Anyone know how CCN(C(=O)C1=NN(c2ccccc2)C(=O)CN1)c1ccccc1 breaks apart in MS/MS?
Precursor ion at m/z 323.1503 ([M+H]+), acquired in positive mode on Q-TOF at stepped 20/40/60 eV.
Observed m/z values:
323.1512,100|148.0766,46|120.0454,42|92.0505,15|77.0398,10|202.0985,10|132.0452,7|146.0720,7|118.0542,7|130.0659,6|202.0622,6
